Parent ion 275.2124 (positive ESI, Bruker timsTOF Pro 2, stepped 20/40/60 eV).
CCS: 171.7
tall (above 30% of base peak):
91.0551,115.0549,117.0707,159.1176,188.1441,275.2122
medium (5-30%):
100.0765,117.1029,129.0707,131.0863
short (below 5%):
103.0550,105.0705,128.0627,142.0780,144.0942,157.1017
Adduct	[M+H]+
Neutral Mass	274.2045
Candidate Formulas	C14H27FN2O2 (-1.9 ppm), C17H26N2O (+2.2 ppm), C15H31O2P (-3.8 ppm), C10H23FN8 (+7.9 ppm); 5 CHNOPSFCl formulas within 10 ppm
Formula	C17H26N2O
Smiles	CC(C)(CNC1CC(c2ccccc2)C1(C)C)C(N)=O
